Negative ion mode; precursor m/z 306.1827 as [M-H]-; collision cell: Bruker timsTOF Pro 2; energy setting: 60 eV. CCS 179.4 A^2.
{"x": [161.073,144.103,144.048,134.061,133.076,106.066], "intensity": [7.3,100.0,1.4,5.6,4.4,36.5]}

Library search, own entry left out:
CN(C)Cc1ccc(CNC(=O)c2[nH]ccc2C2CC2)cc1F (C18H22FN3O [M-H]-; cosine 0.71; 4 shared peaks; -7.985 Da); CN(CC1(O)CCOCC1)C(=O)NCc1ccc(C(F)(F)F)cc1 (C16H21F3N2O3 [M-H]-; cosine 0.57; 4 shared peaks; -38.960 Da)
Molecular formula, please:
C16H25N3O3
Assign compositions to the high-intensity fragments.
161.073 C9H9N2O-; 144.103 C7H14NO2-; 134.061 C8H8NO-; 133.076 C8H9N2-; 106.066 C7H8N-
Product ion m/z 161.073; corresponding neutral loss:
C7H15NO2
2D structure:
CC(C)(C)CN(CC(=O)O)C(=O)Cc1cnn2c1CCCC2
Identified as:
2-[N-(2,2-dimethylpropyl)-2-{4H,5H,6H,7H-pyrazolo[1,5-a]pyridin-3-yl}acetamido]acetic acid
